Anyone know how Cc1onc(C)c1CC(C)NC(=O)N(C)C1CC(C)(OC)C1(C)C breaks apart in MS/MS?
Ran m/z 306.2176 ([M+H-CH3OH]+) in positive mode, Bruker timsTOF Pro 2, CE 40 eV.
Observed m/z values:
mz,intensity,formula
67.054,12,C5H7+
69.070,6,C5H9+
70.065,4,C4H8N+
84.081,3,C5H10N+
85.102,2,C6H13+
91.054,2,C7H7+
93.070,10,C7H9+
95.086,100,C7H11+
96.081,18,C6H10N+
110.098,3,C7H12N+
111.105,18,C7H13N+
124.113,2,C8H14N+
126.128,58,C8H16N+
138.092,8,C8H12NO+
181.097,5,C9H13N2O2+
Ion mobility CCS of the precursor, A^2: 169.7
